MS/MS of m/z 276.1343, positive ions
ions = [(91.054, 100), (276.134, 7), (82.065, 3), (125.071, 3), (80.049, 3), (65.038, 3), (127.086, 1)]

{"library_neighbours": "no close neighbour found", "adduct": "[M+H]+", "neutral_mass": "275.1270", "formula": "C14H17N3O3", "diagnostic_ions": "91.054 = benzyl/tropylium", "groups": "amide, urea, benzene ring, piperidine", "smiles": "NC(=O)C1CCC2CN1C(=O)N2OCc1ccccc1", "instrument": "Orbitrap ID-X", "collision_energy": "merged NCE 20/30/60"}
